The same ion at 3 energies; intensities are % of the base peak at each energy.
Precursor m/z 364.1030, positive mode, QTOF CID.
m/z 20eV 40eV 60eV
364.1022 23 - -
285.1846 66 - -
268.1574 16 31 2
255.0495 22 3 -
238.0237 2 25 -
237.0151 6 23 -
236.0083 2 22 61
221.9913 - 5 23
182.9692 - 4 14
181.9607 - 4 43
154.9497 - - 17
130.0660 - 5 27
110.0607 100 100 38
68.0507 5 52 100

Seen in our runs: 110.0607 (C6H8NO+) tops the low-energy scan, 68.0507 (C4H6N+) tops the high-energy scan.
Adduct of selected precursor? [M+H]+. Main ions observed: 285.1846 C17H23N3O+; 268.1574 C17H20N2O+; 255.0495 C11H16BrN2+; 238.0237 C11H13BrN+; 237.0151 C11H12BrN+; 236.0083 C11H11BrN+; 221.9913 C10H9BrN+; 182.9692 C7H6BrN+. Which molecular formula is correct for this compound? C17H22BrN3O. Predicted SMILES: C(NCC1CCN(c2ccc(Br)cc2)C1)c1c(C)noc1C. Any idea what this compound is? {[1-(4-bromophenyl)pyrrolidin-3-yl]methyl}[(3,5-dimethyl-1,2-oxazol-4-yl)methyl]amine.
